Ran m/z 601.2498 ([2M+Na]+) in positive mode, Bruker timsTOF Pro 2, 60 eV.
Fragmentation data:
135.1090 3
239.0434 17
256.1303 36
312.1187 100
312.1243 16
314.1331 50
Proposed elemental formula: C16H19NO4
Q: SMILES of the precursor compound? O=C(O)C1CN(C(=O)C2CCCc3ccccc32)CCO1
